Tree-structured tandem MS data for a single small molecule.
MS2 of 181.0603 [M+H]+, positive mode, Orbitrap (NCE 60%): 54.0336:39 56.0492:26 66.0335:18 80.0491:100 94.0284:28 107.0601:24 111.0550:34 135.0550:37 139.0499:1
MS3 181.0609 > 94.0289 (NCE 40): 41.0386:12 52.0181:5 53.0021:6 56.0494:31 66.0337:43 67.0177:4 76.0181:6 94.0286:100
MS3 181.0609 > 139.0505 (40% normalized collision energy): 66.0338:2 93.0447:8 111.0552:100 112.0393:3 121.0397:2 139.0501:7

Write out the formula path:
C8H9N2O3+ -(C3H5NO2)-> C5H4NO+
C8H9N2O3+ -(C2H2O)-> C6H7N2O2+
Which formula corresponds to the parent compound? C8H8N2O3
Best-matching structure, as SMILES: CC(=O)Nc1ccc(C(=O)O)nc1
